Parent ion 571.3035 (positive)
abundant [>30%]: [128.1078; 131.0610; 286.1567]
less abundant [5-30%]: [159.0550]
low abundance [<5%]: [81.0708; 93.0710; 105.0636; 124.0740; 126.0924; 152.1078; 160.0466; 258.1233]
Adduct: [2M+H]+
Formula: C16H19N3O2
Groups: amide, benzene ring, pyrrolidine, pyrazole
Smiles: c1(CC(=O)N2CCC3(CCOC3)C2)ccc2cn[nH]c2c1
Name: 2-(1H-indazol-6-yl)-1-{2-oxa-7-azaspiro[4.4]nonan-7-yl}ethan-1-one
Instrument: Bruker timsTOF Pro 2
Collision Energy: 60 eV
Ccs: 282.7
